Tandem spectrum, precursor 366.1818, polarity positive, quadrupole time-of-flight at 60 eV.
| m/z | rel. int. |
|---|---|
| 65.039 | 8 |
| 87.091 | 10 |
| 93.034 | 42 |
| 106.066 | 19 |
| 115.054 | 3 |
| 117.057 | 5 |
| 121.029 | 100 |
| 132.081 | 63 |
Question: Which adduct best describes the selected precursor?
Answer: [M+H]+
Question: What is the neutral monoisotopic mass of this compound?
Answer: 365.1739
Question: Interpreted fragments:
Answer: 132.081 C9H10N+, 121.029 C7H5O2+, 93.034 C6H5O+
Question: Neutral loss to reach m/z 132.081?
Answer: C12H14N2O3
Question: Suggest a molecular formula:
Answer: C21H23N3O3
Question: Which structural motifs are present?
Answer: amide, lactam, phenol, tertiary amine, benzene ring, piperazine
Question: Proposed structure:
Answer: c1cc(C(=O)N2CCN(C3CCc4ccccc4NC3=O)CC2)ccc1O
Question: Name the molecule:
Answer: 3-[4-(4-hydroxybenzoyl)piperazin-1-yl]-2,3,4,5-tetrahydro-1H-1-benzazepin-2-one
